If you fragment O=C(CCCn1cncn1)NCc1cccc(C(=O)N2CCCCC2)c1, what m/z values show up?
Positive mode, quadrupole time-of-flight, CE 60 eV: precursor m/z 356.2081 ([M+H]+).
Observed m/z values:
STRONG	91.055	119.050
MEDIUM	131.062	158.071
WEAK	65.040	77.039	103.055	106.066	107.050	110.072	130.065	134.061	138.067	174.092
Collision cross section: 181.9
